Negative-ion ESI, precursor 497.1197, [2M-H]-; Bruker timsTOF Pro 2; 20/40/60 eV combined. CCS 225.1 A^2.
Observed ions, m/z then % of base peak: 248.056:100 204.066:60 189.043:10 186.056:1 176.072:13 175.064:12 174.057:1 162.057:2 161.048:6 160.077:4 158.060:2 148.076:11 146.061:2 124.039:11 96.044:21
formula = C12H11NO5
smiles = Cc1occc1C(=O)NCc1ccc(C(=O)O)o1
